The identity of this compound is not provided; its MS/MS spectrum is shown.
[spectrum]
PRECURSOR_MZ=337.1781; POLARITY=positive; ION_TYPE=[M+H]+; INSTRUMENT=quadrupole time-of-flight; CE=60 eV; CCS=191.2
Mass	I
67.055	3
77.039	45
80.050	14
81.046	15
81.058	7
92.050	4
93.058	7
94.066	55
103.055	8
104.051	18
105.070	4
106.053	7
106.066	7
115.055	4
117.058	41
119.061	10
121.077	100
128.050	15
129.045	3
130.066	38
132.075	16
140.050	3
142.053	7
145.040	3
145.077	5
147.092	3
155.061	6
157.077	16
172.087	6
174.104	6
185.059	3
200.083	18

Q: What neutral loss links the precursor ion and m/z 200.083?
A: C7H11N3
Q: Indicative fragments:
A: 77.039 = phenyl
Q: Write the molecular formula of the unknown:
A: C18H20N6O
Q: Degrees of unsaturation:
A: 12
Q: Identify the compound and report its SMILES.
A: Cc1cn(-c2ccccc2)nc1NC(=O)NC1CCc2[nH]ncc2C1
